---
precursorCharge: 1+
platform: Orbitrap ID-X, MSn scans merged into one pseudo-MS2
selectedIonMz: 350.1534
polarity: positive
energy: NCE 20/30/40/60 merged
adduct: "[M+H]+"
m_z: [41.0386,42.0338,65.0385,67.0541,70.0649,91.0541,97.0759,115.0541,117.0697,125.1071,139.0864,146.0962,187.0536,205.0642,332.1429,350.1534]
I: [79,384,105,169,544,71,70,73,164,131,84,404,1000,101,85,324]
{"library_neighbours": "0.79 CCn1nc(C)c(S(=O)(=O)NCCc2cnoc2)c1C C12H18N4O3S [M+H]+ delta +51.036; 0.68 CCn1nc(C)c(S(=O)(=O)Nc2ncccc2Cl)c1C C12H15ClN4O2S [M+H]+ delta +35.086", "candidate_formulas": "C17H23N3O3S (+0.3 ppm), C17H20F5NO (-1.1 ppm), C15H25FNO5P (+2.0 ppm); 33 CHNOPSFCl formulas within 5 ppm", "formula": "C17H23N3O3S", "smiles": "CCn1nc(C)c(S(=O)(=O)NCC2Cc3ccccc3CO2)c1C"}
